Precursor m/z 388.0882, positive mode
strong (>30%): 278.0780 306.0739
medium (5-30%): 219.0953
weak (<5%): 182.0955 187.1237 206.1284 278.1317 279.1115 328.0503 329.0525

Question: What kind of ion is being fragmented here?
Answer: [M+Na]+
Question: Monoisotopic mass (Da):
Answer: 365.0980
Question: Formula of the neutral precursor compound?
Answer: C15H19N5O2S2
Question: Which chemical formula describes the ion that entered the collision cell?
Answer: C15H19N5NaO2S2+
Question: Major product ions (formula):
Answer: 329.0525 C15H13N4OS2+, 306.0739 C14H16N3OS2+, 278.0780 C13H16N3S2+
Question: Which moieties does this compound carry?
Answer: amide, imide, urea, thioether, thiophene, pyrimidine
Question: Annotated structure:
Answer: CC(Sc1nc(N)c2c3c(sc2n1)CCCCC3)C(=O)NC(N)=O
Question: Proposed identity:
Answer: [2-({3-amino-8-thia-4,6-diazatricyclo[7.5.0.0,2,7]tetradeca-1(9),2,4,6-tetraen-5-yl}sulfanyl)propanoyl]urea
Question: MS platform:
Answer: Bruker timsTOF Pro 2
Question: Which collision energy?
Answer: 40 eV
Question: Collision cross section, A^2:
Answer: 199.1
